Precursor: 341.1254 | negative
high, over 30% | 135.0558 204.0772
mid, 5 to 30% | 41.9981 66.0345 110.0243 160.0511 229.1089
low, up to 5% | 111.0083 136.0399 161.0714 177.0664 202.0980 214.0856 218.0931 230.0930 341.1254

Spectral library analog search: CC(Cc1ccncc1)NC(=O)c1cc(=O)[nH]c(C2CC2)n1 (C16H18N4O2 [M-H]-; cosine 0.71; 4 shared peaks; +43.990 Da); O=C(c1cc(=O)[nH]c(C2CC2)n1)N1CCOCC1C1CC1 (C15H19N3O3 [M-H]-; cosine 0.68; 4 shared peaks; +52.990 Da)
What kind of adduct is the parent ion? [M-H]-
Possible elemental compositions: C13H23FO9 (+0.2 ppm), C17H18N4O4 (-0.4 ppm), C10H24ClN6O3P (-2.7 ppm), C12H27ClN4OS2 (+3.5 ppm), C13H25F2N2O2PS (-4.6 ppm); 34 CHNOPSFCl formulas within 5 ppm
Elemental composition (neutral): C17H18N4O4
Main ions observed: 229.1089 C12H13N4O-, 204.0772 C10H10N3O2-, 160.0511 C8H6N3O-, 135.0558 C7H7N2O-, 41.9981 CNO-
List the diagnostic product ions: 41.9981 = cyanate
Structure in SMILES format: O=C(c1ccoc1)N1CCN(C(=O)c2cc(=O)[nH]c(C3CC3)n2)CC1
Instrument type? Orbitrap ID-X
Energy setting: NCE 45%
